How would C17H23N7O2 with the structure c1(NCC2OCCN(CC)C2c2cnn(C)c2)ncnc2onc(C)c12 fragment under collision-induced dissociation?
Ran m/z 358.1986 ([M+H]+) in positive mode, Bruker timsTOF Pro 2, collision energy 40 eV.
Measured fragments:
#peak_mz,Abund,Ion
109.0766,100,C6H9N2+
125.0714,81,C6H9N2O+
95.0609,72,C5H7N2+
72.0813,50,C4H10N+
163.0620,30,C7H7N4O+
208.1449,28,C11H18N3O+
196.1447,22,C10H18N3O+
121.0765,22,C7H9N2+
137.0714,21,C7H9N2O+
107.0245,21,
137.1078,17,C8H13N2+
70.0657,17,C4H8N+
